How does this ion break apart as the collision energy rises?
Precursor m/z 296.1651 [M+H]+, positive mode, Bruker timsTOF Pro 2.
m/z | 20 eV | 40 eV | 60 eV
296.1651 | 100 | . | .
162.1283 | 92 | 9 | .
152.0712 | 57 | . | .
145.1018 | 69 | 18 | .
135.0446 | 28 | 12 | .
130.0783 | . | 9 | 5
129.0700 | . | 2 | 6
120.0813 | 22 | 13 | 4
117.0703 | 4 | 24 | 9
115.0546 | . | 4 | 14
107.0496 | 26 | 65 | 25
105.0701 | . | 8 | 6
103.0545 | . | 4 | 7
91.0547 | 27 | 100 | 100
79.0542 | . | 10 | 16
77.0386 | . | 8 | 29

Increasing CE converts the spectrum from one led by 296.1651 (C19H22NO2+) to one led by 91.0547 (C7H7+).
{"fragments": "162.1283 C11H16N+, 152.0712 C8H10NO2+, 145.1018 C11H13+, 135.0446 C8H7O2+, 120.0813 C8H10N+, 117.0703 C9H9+, 115.0546 C9H7+, 107.0496 C7H7O+", "formula": "C19H21NO2", "smiles": "O=C(Cc1ccccc1O)NC(Cc1ccccc1)C1CC1"}
